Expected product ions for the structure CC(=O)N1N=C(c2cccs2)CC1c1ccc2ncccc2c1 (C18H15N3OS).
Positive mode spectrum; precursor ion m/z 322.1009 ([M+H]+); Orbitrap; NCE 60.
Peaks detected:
strong (>30%): 129.057 155.060 156.081 171.092 213.102
medium (5-30%): 130.065 143.073 154.065 170.084 198.079 250.069 263.064 278.075 280.091
weak (<5%): 144.081 169.076 172.076 217.089 265.067
